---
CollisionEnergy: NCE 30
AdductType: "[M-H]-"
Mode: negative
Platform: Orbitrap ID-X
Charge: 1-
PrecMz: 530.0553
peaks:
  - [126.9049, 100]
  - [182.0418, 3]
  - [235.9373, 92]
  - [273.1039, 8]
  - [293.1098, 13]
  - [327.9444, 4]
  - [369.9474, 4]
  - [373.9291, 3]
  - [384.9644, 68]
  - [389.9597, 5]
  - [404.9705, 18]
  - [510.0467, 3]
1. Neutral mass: 531.0631
2. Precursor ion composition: C21H20F3IN3O2-
3. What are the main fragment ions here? 373.9291 C13H4F3INO-, 327.9444 C12H5F2IN-, 235.9373 C6H4FIN-, 182.0418 C9H6F2NO-, 126.9049 I-
4. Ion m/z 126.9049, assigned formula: I-
5. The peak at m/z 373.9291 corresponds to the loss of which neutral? C8H16N2O
6. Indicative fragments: 126.9049 = iodide
7. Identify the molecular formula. C21H21F3IN3O2
8. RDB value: 11
9. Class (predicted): Benzenoids > Benzene and substituted derivatives > Benzoic acids and derivatives
10. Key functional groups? amide, alcohol, secondary amine, aniline nitrogen, benzene ring, piperidine, aryl fluoride
11. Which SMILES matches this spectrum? O=C(c1ccc(F)c(F)c1Nc1ccc(I)cc1F)N1CC(O)(C2CCCCN2)C1
12. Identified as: Cobimetinib
